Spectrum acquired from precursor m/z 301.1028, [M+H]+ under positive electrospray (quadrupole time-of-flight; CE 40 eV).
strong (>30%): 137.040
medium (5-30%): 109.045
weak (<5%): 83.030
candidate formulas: C13H17FN2O3S (+3.8 ppm), C9H17FN2O8 (-4.6 ppm), C16H13F5 (+5.9 ppm), C10H21FN2O3S2 (-7.5 ppm); 51 CHNOPSFCl formulas within 10 ppm
formula: C13H17FN2O3S
groups: amide; sulfonamide; benzene ring; piperidine; aryl fluoride
smiles: Cc1cccc(C(=O)N2CCCC(S(N)(=O)=O)C2)c1F
